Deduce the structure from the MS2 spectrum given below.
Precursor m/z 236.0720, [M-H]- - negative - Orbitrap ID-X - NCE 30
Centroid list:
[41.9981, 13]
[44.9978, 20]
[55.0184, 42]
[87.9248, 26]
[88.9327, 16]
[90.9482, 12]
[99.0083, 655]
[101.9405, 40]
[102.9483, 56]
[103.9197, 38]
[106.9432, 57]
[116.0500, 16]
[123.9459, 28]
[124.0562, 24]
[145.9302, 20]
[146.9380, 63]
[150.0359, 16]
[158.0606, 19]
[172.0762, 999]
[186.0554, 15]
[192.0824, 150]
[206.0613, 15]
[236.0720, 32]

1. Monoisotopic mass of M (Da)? 237.0801
2. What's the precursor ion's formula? C12H11FNO3-
3. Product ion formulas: 192.0824 C11H11FNO-; 172.0762 C11H10NO-; 99.0083 C4H3O3-; 55.0184 C3H3O-
4. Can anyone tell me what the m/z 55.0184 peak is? C3H3O-
5. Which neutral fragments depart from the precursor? CO2 (carbon dioxide) to 192.0824
6. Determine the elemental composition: C12H12FNO3
7. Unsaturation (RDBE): 7
8. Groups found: carboxylic acid; lactam; benzene ring; aryl fluoride
9. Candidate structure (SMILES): c1(C)ccc(N2CC(C(=O)O)CC2=O)c(F)c1
